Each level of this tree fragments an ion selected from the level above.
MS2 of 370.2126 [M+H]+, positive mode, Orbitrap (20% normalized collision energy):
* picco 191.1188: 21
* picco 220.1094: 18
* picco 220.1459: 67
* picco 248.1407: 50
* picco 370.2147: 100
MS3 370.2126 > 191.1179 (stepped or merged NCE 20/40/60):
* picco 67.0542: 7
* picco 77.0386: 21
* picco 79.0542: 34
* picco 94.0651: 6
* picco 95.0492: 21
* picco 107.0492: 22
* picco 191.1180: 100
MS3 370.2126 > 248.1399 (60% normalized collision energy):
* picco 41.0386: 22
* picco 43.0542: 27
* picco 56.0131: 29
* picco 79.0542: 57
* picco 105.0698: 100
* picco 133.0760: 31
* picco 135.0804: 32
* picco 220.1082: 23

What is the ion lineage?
C21H28N3O3+ -(C10H13NO2)-> C11H15N2O+
C21H28N3O3+ -(C8H10O)-> C13H18N3O2+
{"formula": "C21H27N3O3", "smiles": "Cc1ccc(C)c(OCC(=O)N2CCC3CCC32c2nnc(C(C)C)o2)c1"}
